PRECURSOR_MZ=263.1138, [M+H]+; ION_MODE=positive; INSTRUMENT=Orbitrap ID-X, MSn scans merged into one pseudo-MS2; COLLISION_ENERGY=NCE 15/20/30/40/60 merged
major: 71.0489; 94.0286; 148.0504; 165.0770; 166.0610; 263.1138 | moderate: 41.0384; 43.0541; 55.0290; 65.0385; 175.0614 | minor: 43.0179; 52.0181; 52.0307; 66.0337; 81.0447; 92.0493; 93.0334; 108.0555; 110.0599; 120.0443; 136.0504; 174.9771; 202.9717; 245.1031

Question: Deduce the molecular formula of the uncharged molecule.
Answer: C12H14N4O3
Question: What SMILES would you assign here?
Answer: O=C(NCc1nc(-c2ccco2)n[nH]1)C1CCCO1
